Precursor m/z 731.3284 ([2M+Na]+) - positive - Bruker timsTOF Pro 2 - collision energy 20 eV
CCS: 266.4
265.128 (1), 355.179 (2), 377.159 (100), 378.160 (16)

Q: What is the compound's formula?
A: C19H22N4O3
Q: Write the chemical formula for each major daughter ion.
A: 377.159 C19H22N4NaO3+
Q: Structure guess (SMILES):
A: COC1CC(c2nnc(C)o2)N(C(=O)c2cc3c(C)c(C)ccc3[nH]2)C1
